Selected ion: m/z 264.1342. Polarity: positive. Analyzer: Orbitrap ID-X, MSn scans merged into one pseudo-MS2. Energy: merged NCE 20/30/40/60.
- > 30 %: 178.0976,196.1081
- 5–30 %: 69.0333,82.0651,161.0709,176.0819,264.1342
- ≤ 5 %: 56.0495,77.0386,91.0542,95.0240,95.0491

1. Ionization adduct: [M+H]+
2. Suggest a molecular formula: C13H17N3O3
3. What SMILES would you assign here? O=C(O)c1cc(C2CCN(C(=O)C3CC3)CC2)[nH]n1
